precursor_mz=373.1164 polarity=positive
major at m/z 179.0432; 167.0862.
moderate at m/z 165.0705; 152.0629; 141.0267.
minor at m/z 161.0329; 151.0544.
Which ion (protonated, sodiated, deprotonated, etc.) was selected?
[M+H]+
What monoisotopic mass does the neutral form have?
372.1086
Possible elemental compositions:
C20H15F3N2O2 (+1.5 ppm), C22H16N2O4 (-5.1 ppm), C9H19F2N8O2PS (+9.1 ppm), C11H25N4O4PS2 (+9.8 ppm); 134 CHNOPSFCl formulas within 10 ppm
Elemental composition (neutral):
C20H15F3N2O2
Determine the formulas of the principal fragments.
179.0432 C6H6F3N2O+
Contained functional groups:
amide, benzene ring, pyridine, trifluoromethyl
Suggested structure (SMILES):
O=C(Nc1cc(C(F)(F)F)c[nH]c1=O)C(c1ccccc1)c1ccccc1
Compound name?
N-[2-oxo-5-(trifluoromethyl)-1,2-dihydropyridin-3-yl]-2,2-diphenylacetamide
MS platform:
Bruker timsTOF Pro 2
Energy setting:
20/40/60 eV combined
Collision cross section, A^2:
185.2
